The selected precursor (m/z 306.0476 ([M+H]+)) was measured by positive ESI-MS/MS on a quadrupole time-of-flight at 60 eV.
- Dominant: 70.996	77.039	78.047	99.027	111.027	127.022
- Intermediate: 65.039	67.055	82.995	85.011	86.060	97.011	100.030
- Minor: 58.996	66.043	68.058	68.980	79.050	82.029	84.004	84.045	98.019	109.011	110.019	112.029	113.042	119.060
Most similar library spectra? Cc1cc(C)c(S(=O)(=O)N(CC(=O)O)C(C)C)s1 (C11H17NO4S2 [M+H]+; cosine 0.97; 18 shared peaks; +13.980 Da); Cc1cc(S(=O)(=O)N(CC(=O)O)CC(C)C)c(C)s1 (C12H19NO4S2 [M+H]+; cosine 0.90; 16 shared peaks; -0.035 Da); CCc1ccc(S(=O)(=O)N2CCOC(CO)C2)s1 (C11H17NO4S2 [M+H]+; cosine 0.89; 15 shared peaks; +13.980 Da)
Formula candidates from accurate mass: C9H9F2N5O3S (+3.0 ppm), C11H15NO5S2 (+3.8 ppm), C10H10F2N3O4P (+8.6 ppm), C7H9ClFN9S (+9.5 ppm); 60 CHNOPSFCl formulas within 10 ppm
Predicted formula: C11H15NO5S2
Annotate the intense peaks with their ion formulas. 111.027 C6H7S+; 99.027 C5H7S+; 86.060 C4H8NO+
Resolved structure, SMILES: Cc1cc(C)c(S(=O)(=O)N2CCOC(C(=O)O)C2)s1
